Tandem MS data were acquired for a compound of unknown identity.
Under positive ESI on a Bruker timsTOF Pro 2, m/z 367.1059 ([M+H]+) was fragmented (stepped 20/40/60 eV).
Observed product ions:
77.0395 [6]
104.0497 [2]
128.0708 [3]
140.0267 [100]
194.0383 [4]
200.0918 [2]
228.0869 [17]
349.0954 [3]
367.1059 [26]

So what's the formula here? C17H19ClN2O5. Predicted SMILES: O=C(O)CC1CN(C(=O)C2CC(=O)N(c3ccccc3Cl)C2)CCO1. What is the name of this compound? 2-{4-[1-(2-chlorophenyl)-5-oxopyrrolidine-3-carbonyl]morpholin-2-yl}acetic acid.
